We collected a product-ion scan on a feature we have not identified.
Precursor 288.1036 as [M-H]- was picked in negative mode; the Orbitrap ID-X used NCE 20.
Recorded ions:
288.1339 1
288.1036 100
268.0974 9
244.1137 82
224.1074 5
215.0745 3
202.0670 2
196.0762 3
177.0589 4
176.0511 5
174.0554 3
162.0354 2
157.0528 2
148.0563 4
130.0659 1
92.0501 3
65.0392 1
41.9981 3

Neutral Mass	289.1114
Precursor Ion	C16H15FNO3-
Fragments	268.0974 C16H14NO3-; 244.1137 C15H15FNO-; 224.1074 C15H14NO-; 196.0762 C13H10NO-; 174.0554 C10H8NO2-; 148.0563 C9H7FN-
Neutral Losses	FH (hydrogen fluoride) to 268.0974; CO2 (carbon dioxide) to 244.1137
Diagnostic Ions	41.9981 = cyanate
Formula	C16H16FNO3
Rdbe	9
Groups	carboxylic acid; amide; benzene ring; aryl fluoride
Smiles	O=C(O)c1ccc(F)c2c1CN(C(=O)C1CC=CC1)CC2
